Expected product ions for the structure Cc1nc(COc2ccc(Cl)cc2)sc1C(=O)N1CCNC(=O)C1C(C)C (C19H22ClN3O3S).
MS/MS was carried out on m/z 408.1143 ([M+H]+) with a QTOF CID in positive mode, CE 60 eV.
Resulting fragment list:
strong (>30%): 140.0170 [C6H6NOS+],112.0221 [C5H6NS+]
medium (5-30%): 111.0923 [C6H11N2+],139.0094,182.0513,139.0873 [C7H11N2O+],114.0376 [C5H8NS+],96.0813 [C6H10N+],85.0114,94.0658 [C6H8N+]
weak (<5%): 141.1029 [C7H13N2O+],111.0141 [C5H5NS+],80.0500 [C5H6N+],83.0498 [C5H7O+],72.0037,82.0661 [C5H8N+],113.1080 [C6H13N2+],70.9956
CCS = 199.7
